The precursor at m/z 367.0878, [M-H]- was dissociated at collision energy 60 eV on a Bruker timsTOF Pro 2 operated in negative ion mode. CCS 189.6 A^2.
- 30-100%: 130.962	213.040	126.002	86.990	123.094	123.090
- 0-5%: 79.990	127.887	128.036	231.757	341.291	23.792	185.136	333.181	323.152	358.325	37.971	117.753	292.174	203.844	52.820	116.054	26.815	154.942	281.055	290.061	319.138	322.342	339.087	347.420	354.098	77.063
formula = C13H19F3N4OS2
rdbe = 5
groups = amide, aniline nitrogen, thioether, trifluoromethyl
smiles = CC(Sc1nnc(NC2CCCCC2)s1)C(=O)NCC(F)(F)F
